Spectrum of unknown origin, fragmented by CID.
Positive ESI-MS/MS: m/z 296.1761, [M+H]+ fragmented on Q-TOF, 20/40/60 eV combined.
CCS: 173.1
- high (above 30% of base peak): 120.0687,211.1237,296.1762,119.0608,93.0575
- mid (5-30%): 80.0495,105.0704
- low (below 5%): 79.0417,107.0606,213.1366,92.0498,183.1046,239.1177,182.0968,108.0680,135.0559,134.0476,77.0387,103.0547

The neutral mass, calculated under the [M+H]+ assumption, is 296.1761 - 1.0073 = 295.1688 Da.
formula_candidates=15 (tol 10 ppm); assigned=C18H21N3O; error=+1.2 ppm; rdbe=10
Fragment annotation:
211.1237 C14H15N2+, loss of C4H7NO
120.0687 C7H8N2+, loss of C11H14NO
119.0608 C7H7N2+, loss of C11H15NO
107.0606 C6H7N2+, loss of C12H15NO
105.0704 C8H9+, loss of C10H13N3O
93.0575 C6H7N+, loss of C12H15N2O
80.0495 C5H6N+, loss of C13H16N2O
79.0417 C5H5N+, loss of C13H17N2O
Interpreted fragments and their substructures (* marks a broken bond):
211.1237 *N(CCc1ccccc1)Cc1ccncc1
120.0687 *CN(*)Cc1ccncc1
119.0608 *CN(*)Cc1ccncc1
107.0606 *N(*)Cc1ccncc1
Spectrum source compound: C=CCNC(=O)N(CCc1ccccc1)Cc1ccncc1, C18H21N3O.
Isomeric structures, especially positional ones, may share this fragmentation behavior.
